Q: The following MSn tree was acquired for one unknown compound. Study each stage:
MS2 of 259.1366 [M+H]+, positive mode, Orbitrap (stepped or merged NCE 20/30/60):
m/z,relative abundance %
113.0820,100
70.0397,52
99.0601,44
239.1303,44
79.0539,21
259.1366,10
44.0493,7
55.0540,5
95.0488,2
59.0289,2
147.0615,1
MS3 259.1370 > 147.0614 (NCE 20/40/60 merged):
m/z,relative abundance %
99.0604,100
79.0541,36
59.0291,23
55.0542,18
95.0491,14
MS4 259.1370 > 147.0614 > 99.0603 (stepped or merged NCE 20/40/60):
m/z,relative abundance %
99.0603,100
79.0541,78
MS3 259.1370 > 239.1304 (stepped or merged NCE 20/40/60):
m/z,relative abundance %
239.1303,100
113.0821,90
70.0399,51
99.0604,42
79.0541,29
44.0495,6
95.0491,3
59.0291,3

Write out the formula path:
C11H17F2N4O+ -(C4H8N4)-> C7H9F2O+ -(CHFO)-> C6H8F+
C11H17F2N4O+ -(FH)-> C11H16FN4O+
Formula: C11H16F2N4O
Smiles: CN(Cc1ncn[nH]1)C(=O)C1CCC(F)(F)CC1
Name: 4,4-difluoro-N-methyl-N-[(4H-1,2,4-triazol-3-yl)methyl]cyclohexane-1-carboxamide
